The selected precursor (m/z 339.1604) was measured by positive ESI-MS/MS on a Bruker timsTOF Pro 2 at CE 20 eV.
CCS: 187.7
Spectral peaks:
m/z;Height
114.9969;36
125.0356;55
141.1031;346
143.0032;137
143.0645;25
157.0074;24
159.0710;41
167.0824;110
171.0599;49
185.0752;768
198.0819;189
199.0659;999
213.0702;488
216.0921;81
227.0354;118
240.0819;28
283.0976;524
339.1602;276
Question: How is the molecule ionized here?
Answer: [M+H]+
Question: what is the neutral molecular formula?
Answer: C14H22N6O2S
Question: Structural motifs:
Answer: amide, thioether
Question: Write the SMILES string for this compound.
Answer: CC(C)Cn1nnnc1SCC(=O)Nc1cc(C(C)(C)C)no1
